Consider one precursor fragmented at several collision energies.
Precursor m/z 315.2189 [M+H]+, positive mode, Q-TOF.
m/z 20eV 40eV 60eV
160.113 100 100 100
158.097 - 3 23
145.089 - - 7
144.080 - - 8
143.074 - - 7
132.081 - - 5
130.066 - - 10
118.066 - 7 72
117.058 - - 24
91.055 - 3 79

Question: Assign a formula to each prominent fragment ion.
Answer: 160.113 C11H14N+; 158.097 C11H12N+; 130.066 C9H8N+; 118.066 C8H8N+; 117.058 C8H7N+; 91.055 C7H7+
Question: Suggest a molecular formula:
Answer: C18H26N4O
Question: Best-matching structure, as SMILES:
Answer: CCc1nnc(C(C)N(C)Cc2ccccc2N2CCCC2)o1
